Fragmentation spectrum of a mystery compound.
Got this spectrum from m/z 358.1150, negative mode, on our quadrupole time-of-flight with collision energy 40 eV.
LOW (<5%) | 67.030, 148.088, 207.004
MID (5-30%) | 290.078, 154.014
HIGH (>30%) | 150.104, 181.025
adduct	[M-H]-
neutral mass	359.1216
formula	C17H18FN5OS
smiles	C(=O)(Nc1nc2cc(F)c(C)cc2s1)N1CCCCC1c1cc[nH]n1
name	N-(5-fluoro-6-methyl-1,3-benzothiazol-2-yl)-2-(1H-pyrazol-3-yl)piperidine-1-carboxamide
